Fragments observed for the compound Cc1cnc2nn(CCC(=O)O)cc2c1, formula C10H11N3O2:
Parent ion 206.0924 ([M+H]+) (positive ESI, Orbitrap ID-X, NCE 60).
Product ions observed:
small [≤ 5 %] | 45.0334 / 53.0384 / 65.0383 / 73.0281 / 117.0571 / 119.0602 / 133.0633
medium [5–30 %] | 55.0176 / 77.0383 / 80.0492 / 91.0414 / 96.0441 / 105.0445 / 107.0601 / 118.0649
large [> 30 %] | 79.0539 / 95.0489 / 106.0649 / 134.0710 / 146.0710
